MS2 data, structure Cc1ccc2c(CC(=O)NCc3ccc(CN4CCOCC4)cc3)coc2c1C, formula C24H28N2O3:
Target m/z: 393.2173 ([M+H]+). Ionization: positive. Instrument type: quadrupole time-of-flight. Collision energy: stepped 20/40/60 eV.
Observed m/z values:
77.039 ... 0.05 "C6H5+"
91.055 ... 0.15 "C7H7+"
93.070 ... 0.09 "C7H9+"
105.070 ... 0.56 "C8H9+"
116.062 ... 0.04 "C9H8+"
118.066 ... 0.03 "C8H8N+"
120.081 ... 0.37 "C8H10N+"
131.086 ... 0.05 "C10H11+"
146.063 ... 0.04 "C9H8NO+"
159.081 ... 0.79 "C11H11O+"
161.094 ... 0.04
187.076 ... 0.04 "C12H11O2+"
202.087 ... 0.06 "C12H12NO2+"
306.150 ... 1.00 "C20H20NO2+"
393.218 ... 0.70 "C24H29N2O3+"
CCS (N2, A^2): 187.1
